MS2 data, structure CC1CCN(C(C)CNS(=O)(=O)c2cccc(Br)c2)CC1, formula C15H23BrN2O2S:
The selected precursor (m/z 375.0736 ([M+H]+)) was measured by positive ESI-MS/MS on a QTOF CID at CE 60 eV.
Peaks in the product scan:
MAJOR (30-100%): 154.9499 [C6H4Br+]. MODERATE (5-30%): 75.0232 [C6H3+]	76.0312 [C6H4+]	98.0970 [C6H12N+]	100.1123 [C6H14N+]	126.1286 [C8H16N+]	140.1437 [C9H18N+]	182.9557. MINOR (0-5%): 72.0805 [C4H10N+]	84.0808 [C5H10N+].
